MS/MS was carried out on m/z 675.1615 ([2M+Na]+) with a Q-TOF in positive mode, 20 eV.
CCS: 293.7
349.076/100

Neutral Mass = 326.0856
Formula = C15H19ClN2O2S
